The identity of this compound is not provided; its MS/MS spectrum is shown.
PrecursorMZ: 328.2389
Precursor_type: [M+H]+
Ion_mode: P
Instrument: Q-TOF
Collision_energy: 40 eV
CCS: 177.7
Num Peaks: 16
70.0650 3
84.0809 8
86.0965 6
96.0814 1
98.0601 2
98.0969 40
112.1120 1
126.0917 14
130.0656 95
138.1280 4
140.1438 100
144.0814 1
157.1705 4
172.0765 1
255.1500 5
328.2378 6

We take [M+H]+, so the intact neutral weighs 328.2389 - 1.0073 = 327.2316 Da.
At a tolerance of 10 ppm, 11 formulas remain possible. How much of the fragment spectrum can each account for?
C20H29N3O +1.7 ppm, 100%
C17H30FN3O2 -1.8 ppm, 63%
C18H34NO2P -3.3 ppm, 62%
C17H33N3OS -8.6 ppm, 63%
Record: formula C20H29N3O; mass accuracy +1.7 ppm; RDBE 8; chosen by fragment support.
Assigned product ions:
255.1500 C16H19N2O+, loss of C4H11N
157.1705 C9H21N2+, loss of C11H9NO
140.1438 C9H18N+, loss of C11H12N2O
138.1280 C9H16N+, loss of C11H14N2O
130.0656 C9H8N+, loss of C11H22N2O; indolylmethyl (quinolinium)
126.0917 C7H12NO+, loss of C13H18N2
98.0969 C6H12N+, loss of C14H18N2O
86.0965 C5H12N+, loss of C15H18N2O
84.0809 C5H10N+, loss of C15H20N2O; tetrahydropyridinium (piperidine type)
Fragments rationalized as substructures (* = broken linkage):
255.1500 *CCC(CC*)NC(=O)CCc1c[nH]c2ccccc12
157.1705 *NC1CCN(CCCC)CC1
140.1438 *C1CCN(CCCC)CC1
138.1280 *C1CCN(CCCC)CC1
This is N-(1-butylpiperidin-4-yl)-3-(1H-indol-3-yl)propanamide (C20H29N3O): CCCCN1CCC(NC(=O)CCc2c[nH]c3ccccc23)CC1
